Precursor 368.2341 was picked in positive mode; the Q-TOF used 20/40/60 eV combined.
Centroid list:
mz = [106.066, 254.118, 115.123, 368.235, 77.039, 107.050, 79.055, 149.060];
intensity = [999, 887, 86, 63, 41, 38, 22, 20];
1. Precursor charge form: [M+H]+
2. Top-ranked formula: C22H29N3O2
3. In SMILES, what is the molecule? CCN1CCN(Cc2ccc(NC(=O)CCOc3ccccc3)cc2)CC1
